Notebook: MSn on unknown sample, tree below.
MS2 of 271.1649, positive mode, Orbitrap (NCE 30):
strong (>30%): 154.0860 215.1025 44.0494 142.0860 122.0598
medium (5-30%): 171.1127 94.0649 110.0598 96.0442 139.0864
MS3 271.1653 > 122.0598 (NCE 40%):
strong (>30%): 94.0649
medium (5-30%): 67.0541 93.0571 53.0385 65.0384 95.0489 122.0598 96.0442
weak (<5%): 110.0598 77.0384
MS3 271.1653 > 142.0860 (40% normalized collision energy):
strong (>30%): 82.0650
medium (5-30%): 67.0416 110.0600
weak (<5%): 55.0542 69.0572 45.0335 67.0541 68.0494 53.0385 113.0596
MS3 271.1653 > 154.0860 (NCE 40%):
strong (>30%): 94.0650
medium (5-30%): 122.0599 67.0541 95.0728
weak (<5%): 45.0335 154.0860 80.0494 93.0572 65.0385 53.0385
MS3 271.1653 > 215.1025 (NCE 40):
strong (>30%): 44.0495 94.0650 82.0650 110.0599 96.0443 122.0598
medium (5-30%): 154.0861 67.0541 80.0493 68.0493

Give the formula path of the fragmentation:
C13H23N2O4+ -(C6H15NO3)-> C7H8NO+
C13H23N2O4+ -(C6H11NO2)-> C7H12NO2+
C13H23N2O4+ -(C5H11NO2)-> C8H12NO2+
C13H23N2O4+ -(C4H8)-> C9H15N2O4+
- Adduct: [M+H]+
- Write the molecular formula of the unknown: C13H22N2O4
- Connectivity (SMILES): COC(=O)C1CNCC12CN(C(=O)OC(C)(C)C)C2
